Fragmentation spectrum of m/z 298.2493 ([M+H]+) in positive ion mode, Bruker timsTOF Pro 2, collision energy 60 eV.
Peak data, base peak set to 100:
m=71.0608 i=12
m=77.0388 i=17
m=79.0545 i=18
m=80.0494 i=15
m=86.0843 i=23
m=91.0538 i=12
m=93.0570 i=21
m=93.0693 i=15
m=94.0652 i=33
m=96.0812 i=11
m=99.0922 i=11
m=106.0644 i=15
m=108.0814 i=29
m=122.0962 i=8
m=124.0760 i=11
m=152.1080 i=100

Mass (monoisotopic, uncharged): 297.2416
State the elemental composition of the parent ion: C16H32N3O2+
Fragment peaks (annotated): 152.1080 C9H14NO+, 108.0814 C7H10N+, 94.0652 C6H8N+
How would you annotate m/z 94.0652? C6H8N+
Which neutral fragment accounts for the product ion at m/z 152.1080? C7H18N2O
Q: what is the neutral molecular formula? C16H31N3O2
Calculate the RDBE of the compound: 3
Detected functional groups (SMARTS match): amide; tertiary amine; pyrrolidine
Deduced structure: CCC(C)NC(=O)CN1CC(N(C)C)C2(CCOCC2)C1
